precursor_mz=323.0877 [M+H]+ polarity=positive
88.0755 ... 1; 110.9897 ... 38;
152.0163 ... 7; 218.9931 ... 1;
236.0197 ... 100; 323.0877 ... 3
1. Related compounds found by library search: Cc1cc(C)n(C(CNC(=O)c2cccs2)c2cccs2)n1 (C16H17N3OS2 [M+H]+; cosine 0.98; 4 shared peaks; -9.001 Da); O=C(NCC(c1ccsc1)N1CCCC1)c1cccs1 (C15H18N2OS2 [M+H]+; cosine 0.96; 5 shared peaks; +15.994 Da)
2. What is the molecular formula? C15H18N2O2S2
3. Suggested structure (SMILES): O=C(NCC(c1cccs1)N1CCOCC1)c1cccs1
4. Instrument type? Orbitrap ID-X
5. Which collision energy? NCE 20
